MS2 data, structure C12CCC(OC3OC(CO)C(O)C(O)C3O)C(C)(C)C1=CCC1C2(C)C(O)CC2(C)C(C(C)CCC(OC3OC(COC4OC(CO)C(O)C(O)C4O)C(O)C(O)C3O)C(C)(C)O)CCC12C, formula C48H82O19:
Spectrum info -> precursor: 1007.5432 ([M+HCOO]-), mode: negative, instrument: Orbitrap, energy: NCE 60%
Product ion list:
BEGIN PEAKS
(59.0134, 26%) [C2H3O2-]
(71.0134, 100%) [C3H3O2-]
(73.0290, 32%) [C3H5O2-]
(83.0135, 14%) [C4H3O2-]
(85.0291, 50%) [C4H5O2-]
(87.0084, 10%) [C3H3O3-]
(89.0240, 44%) [C3H5O3-]
(95.0135, 13%) [C5H3O2-]
(97.0290, 10%) [C5H5O2-]
(99.0084, 10%) [C4H3O3-]
(101.0240, 76%) [C4H5O3-]
(113.0240, 38%) [C5H5O3-]
END PEAKS
